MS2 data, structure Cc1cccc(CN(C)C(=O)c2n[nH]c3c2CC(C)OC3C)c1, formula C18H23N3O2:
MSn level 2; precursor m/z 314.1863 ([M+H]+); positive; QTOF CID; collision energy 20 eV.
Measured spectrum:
intense [30-100%] | 105.0708 [C8H9+]
moderate [5-30%] | 314.1873 [C18H24N3O2+]	257.1653	177.0669 [C9H9N2O2+]	208.1084 [C10H14N3O2+]
faint [0-5%] | 270.1609 [C16H20N3O+]	239.1175 [C15H15N2O+]
CCS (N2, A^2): 268.5
